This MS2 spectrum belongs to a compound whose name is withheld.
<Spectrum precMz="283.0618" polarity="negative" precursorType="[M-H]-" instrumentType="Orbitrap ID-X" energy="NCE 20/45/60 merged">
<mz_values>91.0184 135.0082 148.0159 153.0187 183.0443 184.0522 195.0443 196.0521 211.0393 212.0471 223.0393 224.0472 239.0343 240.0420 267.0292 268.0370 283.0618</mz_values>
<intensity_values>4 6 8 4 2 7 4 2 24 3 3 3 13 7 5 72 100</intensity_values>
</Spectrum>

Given [M-H]-, one obtains M = 283.0618 + 1.0073 = 284.0691 Da.
The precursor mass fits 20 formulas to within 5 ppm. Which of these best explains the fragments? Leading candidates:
C7H14FN4O5P +1.7 ppm, 97%
C16H12O5 +2.1 ppm, 100%
C14H14F2O2S +2.9 ppm, 97%
Best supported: C16H12O5, mass error +2.1 ppm, RDBE 11.
Product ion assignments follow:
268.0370 C15H8O5-, loss of a methyl radical (CH3)
267.0292 C15H7O5-, loss of CH4
240.0420 C14H8O4-, loss of C2H3O
239.0343 C14H7O4-, loss of C2H4O
91.0184 C6H3O-, loss of C10H8O4
Observed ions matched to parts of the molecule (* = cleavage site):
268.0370 *Oc1cc(-c2coc3cc(O)ccc3c2=O)ccc1O
267.0292 *Oc1cc(-c2coc3cc(O)ccc3c2=O)ccc1O
91.0184 *c1ccc(O)c(*)c1
Answer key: 3'-Methoxydaidzein (C16H12O5); SMILES COc1cc(-c2coc3cc(O)ccc3c2=O)ccc1O
